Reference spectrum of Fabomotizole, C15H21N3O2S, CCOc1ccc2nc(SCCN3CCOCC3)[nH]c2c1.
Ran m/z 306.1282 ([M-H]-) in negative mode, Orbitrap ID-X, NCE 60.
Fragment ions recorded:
peaks <- data.frame(mass_to_charge = c(57.9752, 119.0246, 162.9966, 164.0045),
  i = c(7, 3, 100, 15),
  ann = c(NA, NA, "C7H3N2OS-", "C7H4N2OS-"))
